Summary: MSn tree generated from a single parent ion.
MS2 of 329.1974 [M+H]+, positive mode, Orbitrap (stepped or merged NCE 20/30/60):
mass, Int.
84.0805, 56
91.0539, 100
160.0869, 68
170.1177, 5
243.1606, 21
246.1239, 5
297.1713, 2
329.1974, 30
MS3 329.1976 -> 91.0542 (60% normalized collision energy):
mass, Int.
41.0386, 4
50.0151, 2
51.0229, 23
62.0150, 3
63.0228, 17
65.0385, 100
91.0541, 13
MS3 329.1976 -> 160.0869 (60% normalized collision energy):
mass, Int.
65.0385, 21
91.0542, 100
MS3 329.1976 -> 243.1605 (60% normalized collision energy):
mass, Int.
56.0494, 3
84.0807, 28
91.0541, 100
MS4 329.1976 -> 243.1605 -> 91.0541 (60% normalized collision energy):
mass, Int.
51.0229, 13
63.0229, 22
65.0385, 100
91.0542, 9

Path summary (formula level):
C18H25N4O2+ -(C11H18N4O2)-> C7H7+
C18H25N4O2+ -(C9H15NO2)-> C9H10N3+
C18H25N4O2+ -(C4H6O2)-> C14H19N4+ -(C7H12N4)-> C7H7+
formula	C18H24N4O2
smiles	COCCC(=O)N1CCCCC1c1nncn1Cc1ccccc1
name	1-[2-(4-BENZYL-4H-1,2,4-TRIAZOL-3-YL)PIPERIDIN-1-YL]-3-METHOXYPROPAN-1-ONE
